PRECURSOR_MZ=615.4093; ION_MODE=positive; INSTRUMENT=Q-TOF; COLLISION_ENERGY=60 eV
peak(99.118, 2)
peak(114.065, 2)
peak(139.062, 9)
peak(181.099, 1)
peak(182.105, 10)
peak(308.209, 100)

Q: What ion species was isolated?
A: [2M+H]+
Q: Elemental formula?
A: C15H25N5O2
Q: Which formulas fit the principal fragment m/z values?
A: 308.209 C15H26N5O2+; 182.105 C7H12N5O+; 139.062 C5H7N4O+
Q: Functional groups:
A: amide, lactam
Q: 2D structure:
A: CCCCC(CC)C(=O)N(C)Cc1nnc2n1CCNC2=O
Q: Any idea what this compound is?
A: 2-ethyl-N-methyl-N-({8-oxo-5H,6H,7H,8H-[1,2,4]triazolo[4,3-a]pyrazin-3-yl}methyl)hexanamide
